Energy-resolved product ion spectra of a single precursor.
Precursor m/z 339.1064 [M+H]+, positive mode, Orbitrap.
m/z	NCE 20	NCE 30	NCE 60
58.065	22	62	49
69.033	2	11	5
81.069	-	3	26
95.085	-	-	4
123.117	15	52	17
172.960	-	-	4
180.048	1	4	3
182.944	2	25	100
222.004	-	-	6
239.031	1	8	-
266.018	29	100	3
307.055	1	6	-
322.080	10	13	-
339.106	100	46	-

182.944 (C7H4BrO+) becomes the base peak at high energy, while 339.106 (C16H24BrN2O+) holds that role at low energy.
{"formula": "C16H23BrN2O", "smiles": "C1(C)(C)CC(NC(=O)c2cccc(Br)c2)CC(C)(C)N1", "name": "3-bromo-N-(2,2,6,6-tetramethylpiperidin-4-yl)benzamide"}
